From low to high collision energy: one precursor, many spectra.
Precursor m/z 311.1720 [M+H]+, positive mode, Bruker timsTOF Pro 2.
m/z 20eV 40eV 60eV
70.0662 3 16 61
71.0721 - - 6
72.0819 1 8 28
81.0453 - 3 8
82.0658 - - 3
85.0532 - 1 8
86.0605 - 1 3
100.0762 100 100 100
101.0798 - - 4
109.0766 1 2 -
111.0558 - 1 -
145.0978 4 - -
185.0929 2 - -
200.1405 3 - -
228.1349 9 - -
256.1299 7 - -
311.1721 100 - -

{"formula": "C14H22N4O4", "smiles": "CCc1noc(COC2CN(C(=O)C3CN(C)CCO3)C2)n1"}
